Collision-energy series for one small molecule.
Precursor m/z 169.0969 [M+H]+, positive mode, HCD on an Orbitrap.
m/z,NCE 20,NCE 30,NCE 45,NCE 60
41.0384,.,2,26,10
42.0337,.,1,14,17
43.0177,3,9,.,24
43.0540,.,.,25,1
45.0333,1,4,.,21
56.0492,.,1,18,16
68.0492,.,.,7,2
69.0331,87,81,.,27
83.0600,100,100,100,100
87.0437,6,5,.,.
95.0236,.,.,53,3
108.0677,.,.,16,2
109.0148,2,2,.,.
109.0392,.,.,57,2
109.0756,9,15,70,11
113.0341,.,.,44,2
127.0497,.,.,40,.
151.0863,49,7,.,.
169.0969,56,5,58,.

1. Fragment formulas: 151.0863 C8H11N2O+, 109.0756 C6H9N2+, 109.0392 C5H5N2O+, 108.0677 C6H8N2+, 83.0600 C4H7N2+, 69.0331 C4H5O+, 45.0333 C2H5O+, 43.0540 C3H7+
2. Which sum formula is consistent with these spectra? C8H12N2O2
3. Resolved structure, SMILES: Cc1ccn(C(C)CC(=O)O)n1
